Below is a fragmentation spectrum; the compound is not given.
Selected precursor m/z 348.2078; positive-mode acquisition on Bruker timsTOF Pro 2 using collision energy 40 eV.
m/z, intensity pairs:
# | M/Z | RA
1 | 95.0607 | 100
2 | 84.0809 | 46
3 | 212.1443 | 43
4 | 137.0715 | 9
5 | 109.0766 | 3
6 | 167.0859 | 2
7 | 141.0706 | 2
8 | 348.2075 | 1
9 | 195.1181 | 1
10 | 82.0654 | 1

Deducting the [M+H]+ adduct from the precursor gives 348.2078 - 1.0073 = 347.2005 Da.
There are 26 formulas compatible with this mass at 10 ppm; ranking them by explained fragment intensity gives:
C19H26FN3O2 -1.1 ppm, 100%
C22H25N3O +2.2 ppm, 100%
C19H29N3OS -7.5 ppm, 100%
Rather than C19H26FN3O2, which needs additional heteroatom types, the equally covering C22H25N3O is selected (+2.2 ppm, RDBE 12).
Main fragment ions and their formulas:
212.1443 C15H18N+, loss of C7H8N2O
137.0715 C7H9N2O+, loss of C15H17N
95.0607 C5H7N2+, loss of C17H19NO
84.0809 C5H10N+, loss of C17H16N2O; tetrahydropyridinium (piperidine type)
Proposed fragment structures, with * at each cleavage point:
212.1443 *N1CCC(c2cccc3ccccc23)CC1
137.0715 *C(=O)CCc1cnn(C)c1
95.0607 *Cc1cnn(C)c1
84.0809 *C1CCN(*)CC1
Hence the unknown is c1cccc2c(C3CCN(C(=O)CCc4cnn(C)c4)CC3)cccc12, corresponding to C22H25N3O.
